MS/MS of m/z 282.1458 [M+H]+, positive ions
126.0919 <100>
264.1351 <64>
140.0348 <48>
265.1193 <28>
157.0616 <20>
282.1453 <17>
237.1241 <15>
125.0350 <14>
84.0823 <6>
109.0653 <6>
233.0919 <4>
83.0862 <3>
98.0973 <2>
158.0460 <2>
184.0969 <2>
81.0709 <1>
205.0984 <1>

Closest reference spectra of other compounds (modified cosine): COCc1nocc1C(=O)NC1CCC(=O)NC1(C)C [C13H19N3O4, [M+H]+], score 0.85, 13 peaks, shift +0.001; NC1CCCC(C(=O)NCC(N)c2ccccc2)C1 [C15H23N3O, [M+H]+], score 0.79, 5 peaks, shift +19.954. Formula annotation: C13H19N3O4. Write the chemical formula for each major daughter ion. 265.1193 C13H17N2O4+, 264.1351 C13H18N3O3+, 237.1241 C12H17N2O3+, 157.0616 C6H9N2O3+, 140.0348 C6H6NO3+, 126.0919 C7H12NO+, 125.0350 C5H5N2O2+, 84.0823 C5H10N+. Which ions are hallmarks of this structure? 84.0823 = tetrahydropyridinium (piperidine type). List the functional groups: amide; lactam; methoxy. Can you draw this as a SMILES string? COCc1nc(C(=O)NC2CCC(=O)NC2(C)C)co1. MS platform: Bruker timsTOF Pro 2. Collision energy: 20 eV. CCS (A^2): 169.3.
